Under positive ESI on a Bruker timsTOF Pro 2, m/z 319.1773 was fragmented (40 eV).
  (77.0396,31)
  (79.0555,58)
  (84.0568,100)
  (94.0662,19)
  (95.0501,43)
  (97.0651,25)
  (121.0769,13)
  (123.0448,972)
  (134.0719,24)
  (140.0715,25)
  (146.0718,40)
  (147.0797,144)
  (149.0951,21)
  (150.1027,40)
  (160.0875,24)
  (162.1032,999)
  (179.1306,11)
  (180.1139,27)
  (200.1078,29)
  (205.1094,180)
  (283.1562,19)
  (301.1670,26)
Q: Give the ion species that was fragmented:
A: [M+H]+
Q: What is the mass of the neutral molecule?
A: 318.1692
Q: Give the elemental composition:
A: C16H22N4O3
Q: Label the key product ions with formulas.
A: 205.1094 C10H13N4O+; 162.1032 C9H12N3+; 150.1027 C8H12N3+; 146.0718 C8H8N3+; 123.0448 C7H7O2+; 95.0501 C6H7O+; 84.0568 C3H6N3+; 79.0555 C6H7+
Q: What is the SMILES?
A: CCc1ccoc1C(=O)NCC1CC(c2nncn2C)CC1O
